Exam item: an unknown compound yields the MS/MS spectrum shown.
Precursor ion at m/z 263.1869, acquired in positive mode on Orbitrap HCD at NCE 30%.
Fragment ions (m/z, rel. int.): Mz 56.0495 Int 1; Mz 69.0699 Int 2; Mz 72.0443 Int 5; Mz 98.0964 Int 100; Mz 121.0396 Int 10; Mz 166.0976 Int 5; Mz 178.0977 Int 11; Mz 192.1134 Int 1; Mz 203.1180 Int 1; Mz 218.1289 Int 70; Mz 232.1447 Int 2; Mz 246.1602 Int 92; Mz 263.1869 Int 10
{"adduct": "[M+H]+", "neutral_mass": "262.1794", "precursor_ion": "C14H23N4O+", "fragments": "246.1602 C14H20N3O+; 218.1289 C12H16N3O+; 178.0977 C9H12N3O+; 166.0976 C8H12N3O+; 121.0396 C6H5N2O+; 98.0964 C6H12N+; 72.0443 C3H6NO+", "neutral_losses": "H3N (ammonia) to 246.1602, C2H7N (dimethylamine or ethylamine) to 218.1289", "formula": "C14H22N4O", "rdbe": "6", "groups": "amide; primary amine; aniline nitrogen; pyridine; pyrrolidine", "smiles": "CN(C)C(=O)c1ccc(N2CCC(CCN)C2)nc1", "name": "6-[3-(2-aminoethyl)pyrrolidin-1-yl]-N,N-dimethylpyridine-3-carboxamide"}
